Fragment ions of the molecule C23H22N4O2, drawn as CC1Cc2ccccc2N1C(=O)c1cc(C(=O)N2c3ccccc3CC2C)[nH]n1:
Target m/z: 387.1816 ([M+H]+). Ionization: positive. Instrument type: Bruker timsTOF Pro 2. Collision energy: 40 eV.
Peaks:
MZ                  Relative intensity  Annotation
===========================================================
92.9974             6
121.0038            60                  C5HN2O2+
132.0818            7                   C9H10N+
134.0969            19                  C9H12N+
155.0740            3
160.0764            34                  C10H10NO+
170.0970            73
180.0809            7
183.0685            6                   C10H7N4+
198.0557            3
198.0926            18
254.0933            100                 C14H12N3O2+
Ion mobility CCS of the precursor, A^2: 195.2
